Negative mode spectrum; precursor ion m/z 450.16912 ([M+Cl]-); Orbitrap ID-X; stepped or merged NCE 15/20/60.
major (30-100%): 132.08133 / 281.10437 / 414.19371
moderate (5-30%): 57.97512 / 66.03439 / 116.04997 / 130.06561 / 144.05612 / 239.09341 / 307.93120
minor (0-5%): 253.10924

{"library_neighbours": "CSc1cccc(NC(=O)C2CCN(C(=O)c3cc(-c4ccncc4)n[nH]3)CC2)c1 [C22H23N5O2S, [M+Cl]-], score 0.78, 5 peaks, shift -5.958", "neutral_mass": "415.2008", "candidate_formulas": "C23H29NO6 (+0.6 ppm), C19H33F4NS2 (+1.6 ppm), C18H32F3NO4S (-1.7 ppm), C24H25N5O2 (-2.7 ppm), C19H28F3N5S (-4.9 ppm); 43 CHNOPSFCl formulas within 5 ppm", "formula": "C24H25N5O2", "fragments": "414.19371 C24H24N5O2-; 281.10437 C15H13N4O2-; 132.08133 C9H10N-", "groups": "amide; benzene ring; pyridine; piperidine; pyrazole", "smiles": "CC1Cc2ccccc2N1C(=O)C1CCN(C(=O)c2cc(-c3ccncc3)n[nH]2)CC1", "name": "2-METHYL-1-{1-[5-(PYRIDIN-4-YL)-1H-PYRAZOLE-3-CARBONYL]PIPERIDINE-4-CARBONYL}-2,3-DIHYDRO-1H-INDOLE"}
